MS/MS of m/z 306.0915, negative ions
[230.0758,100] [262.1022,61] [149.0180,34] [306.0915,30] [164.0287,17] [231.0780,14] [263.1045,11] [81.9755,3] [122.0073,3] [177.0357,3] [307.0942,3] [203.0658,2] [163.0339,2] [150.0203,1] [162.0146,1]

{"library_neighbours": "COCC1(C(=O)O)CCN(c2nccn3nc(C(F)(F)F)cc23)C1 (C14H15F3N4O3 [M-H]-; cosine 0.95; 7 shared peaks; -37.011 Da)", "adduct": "[M-H]-", "candidate_formulas": "C14H17N3O3S (-0.9 ppm), C9H12F3N7O2 (-5.5 ppm), C19H14FNO2 (-6.8 ppm); 47 CHNOPSFCl formulas within 10 ppm", "formula": "C14H17N3O3S", "fragments": "262.1022 C13H16N3OS-; 230.0758 C12H12N3S-; 164.0287 C7H6N3S-; 149.0180 C7H5N2S-", "neutral_losses": "CO2 (carbon dioxide) to 262.1022", "smiles": "COCC1(C(=O)O)CCN(c2ncnc3c(C)csc23)C1", "instrument": "Bruker timsTOF Pro 2", "collision_energy": "20/40/60 eV combined", "ccs": "175.6"}
